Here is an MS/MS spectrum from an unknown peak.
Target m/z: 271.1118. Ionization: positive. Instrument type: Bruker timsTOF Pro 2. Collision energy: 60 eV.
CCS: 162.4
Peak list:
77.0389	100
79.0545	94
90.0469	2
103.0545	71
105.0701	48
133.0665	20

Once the [M+H]+ adduct is accounted for, M = 271.1118 - 1.0073 = 270.1045 Da.
Mass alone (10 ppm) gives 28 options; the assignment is C12H18N2O3S, error +2.6 ppm, RDBE 5.
Fragment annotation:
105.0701 C8H9+, loss of C4H10N2O3S
103.0545 C8H7+, loss of C4H12N2O3S
79.0545 C6H7+, loss of C6H12N2O3S
77.0389 C6H5+, loss of C6H14N2O3S; phenyl
Explained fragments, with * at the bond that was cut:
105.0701 *c1ccc(CC)cc1
103.0545 *c1ccc(CC)cc1
79.0545 *c1ccc(*)cc1
77.0389 *c1ccc(*)cc1
We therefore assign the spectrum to CCc1ccc(C(=O)NCCNS(C)(=O)=O)cc1, a compound of formula C12H18N2O3S.
